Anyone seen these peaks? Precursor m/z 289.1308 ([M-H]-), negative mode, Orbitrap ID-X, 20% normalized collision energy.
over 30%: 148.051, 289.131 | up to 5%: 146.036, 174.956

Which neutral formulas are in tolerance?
C14H18N4O3 (+0.6 ppm), C9H21F3N4OS (-2.6 ppm), C11H22ClF3N2O (+2.8 ppm), C11H19FN4O4 (-3.3 ppm), C9H19ClN8O (+3.6 ppm); 9 CHNOPSFCl formulas within 5 ppm
What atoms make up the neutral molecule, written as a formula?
C14H18N4O3
Can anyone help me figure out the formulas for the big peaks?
148.051 C7H6N3O-
Molecular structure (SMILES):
O=C(CN1CCCC1CO)Nc1ccc2[nH]c(=O)[nH]c2c1
Assigned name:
2-[(2R)-2-(hydroxymethyl)pyrrolidin-1-yl]-N-(2-oxo-2,3-dihydro-1H-1,3-benzodiazol-5-yl)acetamide
